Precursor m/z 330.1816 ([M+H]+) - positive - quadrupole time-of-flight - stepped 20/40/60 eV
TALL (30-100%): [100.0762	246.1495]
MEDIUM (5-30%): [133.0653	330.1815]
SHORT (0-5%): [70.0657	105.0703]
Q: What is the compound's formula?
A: C18H23N3O3
Q: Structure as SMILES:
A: Cc1noc(C2COCCN2CCCc2ccc3c(c2)CCO3)n1
